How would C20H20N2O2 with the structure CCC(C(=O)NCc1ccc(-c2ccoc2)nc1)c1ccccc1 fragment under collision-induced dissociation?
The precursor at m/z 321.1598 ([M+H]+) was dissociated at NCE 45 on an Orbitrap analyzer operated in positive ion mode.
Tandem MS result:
m/z (Th) = 91.054; 119.085; 130.065; 158.060; 159.068; 173.071; 175.087; 321.160
Rel. Int. = 35; 12; 8; 100; 6; 22; 31; 44
ion = C7H7+; C9H11+; C9H8N+; C10H8NO+; C10H9NO+; C10H9N2O+; C10H11N2O+; C20H21N2O2+
